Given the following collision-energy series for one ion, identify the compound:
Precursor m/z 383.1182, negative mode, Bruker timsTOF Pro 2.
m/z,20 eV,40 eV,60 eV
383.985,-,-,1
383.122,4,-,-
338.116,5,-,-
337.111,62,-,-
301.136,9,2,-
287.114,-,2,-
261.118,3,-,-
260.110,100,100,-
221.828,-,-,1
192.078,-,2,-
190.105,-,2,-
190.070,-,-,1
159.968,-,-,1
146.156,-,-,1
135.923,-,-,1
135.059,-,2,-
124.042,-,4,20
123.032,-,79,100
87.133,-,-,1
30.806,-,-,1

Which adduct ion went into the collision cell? [M+HCOO]-. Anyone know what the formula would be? C17H20ClFN2O2. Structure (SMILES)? Cc1noc(Cl)c1CCC(=O)NCC(C)(C)c1ccc(F)cc1.
